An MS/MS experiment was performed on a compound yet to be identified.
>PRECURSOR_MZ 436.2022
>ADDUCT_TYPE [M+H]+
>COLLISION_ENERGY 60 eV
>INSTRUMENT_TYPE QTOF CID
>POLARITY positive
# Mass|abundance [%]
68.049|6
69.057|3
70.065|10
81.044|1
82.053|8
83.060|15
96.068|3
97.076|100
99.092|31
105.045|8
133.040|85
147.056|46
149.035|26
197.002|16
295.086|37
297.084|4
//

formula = C20H29N5O4S
smiles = CC1CC(C)CN(C(=O)CN2CCN(S(=O)(=O)c3ccc4[nH]c(=O)[nH]c4c3)CC2)C1
